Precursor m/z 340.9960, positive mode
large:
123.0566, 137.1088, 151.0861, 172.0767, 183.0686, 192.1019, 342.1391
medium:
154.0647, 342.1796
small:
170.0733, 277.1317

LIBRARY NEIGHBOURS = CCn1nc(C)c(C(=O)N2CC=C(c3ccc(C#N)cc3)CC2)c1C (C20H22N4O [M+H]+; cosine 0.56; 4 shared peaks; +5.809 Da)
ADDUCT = [M+H]+
FORMULA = C13H13BrN2O2S
FRAGMENTS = 151.0861 C8H11N2O+; 137.1088 C8H13N2+; 123.0566 C6H7N2O+
RDBE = 8
NAME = N-[(5-bromothiophen-3-yl)methyl]-N-cyclopropyl-5-methyl-1,2-oxazole-3-carboxamide
SMILES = Cc1cc(C(=O)N(Cc2csc(Br)c2)C2CC2)no1
INSTRUMENT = Bruker timsTOF Pro 2
COLLISION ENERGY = 20/40/60 eV combined
CCS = 185.3
